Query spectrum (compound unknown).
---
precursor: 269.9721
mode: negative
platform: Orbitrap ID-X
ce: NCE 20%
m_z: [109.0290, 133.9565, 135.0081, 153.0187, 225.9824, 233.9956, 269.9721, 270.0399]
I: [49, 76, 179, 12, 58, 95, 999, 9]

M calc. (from [M-H]-): 269.9721 + 1.0073 = 270.9794 Da
5 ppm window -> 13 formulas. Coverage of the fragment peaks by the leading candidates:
C9H9Cl2F2NS -2.6 ppm, 75%
C10H7ClNO4P -2.8 ppm, 100%
C11H7Cl2NO3 -3.4 ppm, 97%
Candidate C11H7Cl2NO3 preferred (-3.4 ppm, RDBE 8); candidates such as C10H7ClNO4P achieve the same coverage only with more heteroatom kinds.
My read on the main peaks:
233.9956 C11H5ClNO3-, loss of hydrogen chloride (ClH)
225.9824 C10H6Cl2NO-, loss of CO2
135.0081 C7H3O3-, loss of C4H3Cl2N
133.9565 C4H2Cl2N-, loss of C7H4O3
109.0290 C6H5O2-, loss of C5HCl2NO
Biosynthetic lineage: Alkaloids; Proline alkaloids
Family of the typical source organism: Pseudomonadaceae
Matched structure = Pyoluteorin, C11H7Cl2NO3, c1(O)cccc(O)c1C(=O)c1cc(Cl)c(Cl)[nH]1
